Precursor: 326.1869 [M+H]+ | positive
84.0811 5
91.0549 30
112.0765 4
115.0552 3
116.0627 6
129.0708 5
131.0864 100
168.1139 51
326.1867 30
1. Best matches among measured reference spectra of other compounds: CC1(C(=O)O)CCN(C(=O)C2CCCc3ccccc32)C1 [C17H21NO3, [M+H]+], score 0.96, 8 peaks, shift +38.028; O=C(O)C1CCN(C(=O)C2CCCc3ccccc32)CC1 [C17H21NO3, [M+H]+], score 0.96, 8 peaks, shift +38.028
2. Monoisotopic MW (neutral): 325.1790
3. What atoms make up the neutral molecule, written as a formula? C19H23N3O2
4. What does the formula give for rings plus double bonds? 10
5. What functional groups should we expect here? amide, benzene ring, piperidine
6. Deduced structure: Cc1noc(C2CCN(C(=O)C3CCCc4ccccc43)CC2)n1
7. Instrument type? Bruker timsTOF Pro 2
8. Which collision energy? 20/40/60 eV combined
9. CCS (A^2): 180.3
